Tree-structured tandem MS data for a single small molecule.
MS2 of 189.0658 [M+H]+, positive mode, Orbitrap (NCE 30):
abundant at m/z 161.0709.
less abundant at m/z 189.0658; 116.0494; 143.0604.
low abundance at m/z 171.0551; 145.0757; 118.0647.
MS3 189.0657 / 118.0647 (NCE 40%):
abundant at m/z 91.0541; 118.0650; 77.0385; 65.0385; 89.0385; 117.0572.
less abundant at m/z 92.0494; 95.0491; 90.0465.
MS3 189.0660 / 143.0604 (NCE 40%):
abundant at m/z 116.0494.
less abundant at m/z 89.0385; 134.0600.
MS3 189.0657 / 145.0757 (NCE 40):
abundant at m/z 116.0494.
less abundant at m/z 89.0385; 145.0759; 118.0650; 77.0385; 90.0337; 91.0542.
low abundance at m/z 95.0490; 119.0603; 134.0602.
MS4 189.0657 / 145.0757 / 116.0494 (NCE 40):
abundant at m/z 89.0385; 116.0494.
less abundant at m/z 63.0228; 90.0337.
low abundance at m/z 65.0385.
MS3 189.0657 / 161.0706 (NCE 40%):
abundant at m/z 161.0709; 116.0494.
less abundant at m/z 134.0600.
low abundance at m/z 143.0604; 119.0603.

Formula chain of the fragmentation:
C10H9N2O2+, minus CH2O2 gives C9H7N2+
C10H9N2O2+, minus CO2 gives C9H9N2+, minus CH3N gives C8H6N+
C10H9N2O2+, minus CO gives C9H9N2O+
So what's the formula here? C10H8N2O2
Connectivity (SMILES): c12ccccc1nc(C(=O)O)cc2N
